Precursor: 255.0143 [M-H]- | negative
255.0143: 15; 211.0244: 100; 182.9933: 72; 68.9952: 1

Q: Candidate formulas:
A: C8H10F2O5S (-0.5 ppm), C13H11Cl2F (-2.4 ppm), C8H8ClF3N2O2 (-4.2 ppm), C14H6ClFN2 (+4.8 ppm); 17 CHNOPSFCl formulas within 5 ppm
Q: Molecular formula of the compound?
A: C8H8ClF3N2O2
Q: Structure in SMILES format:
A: Cc1c(Cl)c(C(F)(F)F)nn1C(C)C(=O)O
Q: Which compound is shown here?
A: 2-[4-chloro-5-methyl-3-(trifluoromethyl)-1H-pyrazol-1-yl]propanoic acid
Q: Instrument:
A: Orbitrap ID-X
Q: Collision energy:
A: 20% (normalized)
